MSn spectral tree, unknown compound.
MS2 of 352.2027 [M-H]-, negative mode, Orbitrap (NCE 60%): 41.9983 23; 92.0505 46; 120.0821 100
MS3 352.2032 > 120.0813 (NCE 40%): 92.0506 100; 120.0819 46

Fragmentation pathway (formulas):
C21H26N3O2- -(C13H16N2O2)-> C8H10N-
- Which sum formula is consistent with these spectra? C21H27N3O2
- Deduced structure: COc1ccccc1N1CCC(CNC(=O)c2cc3c([nH]2)CCCC3)C1
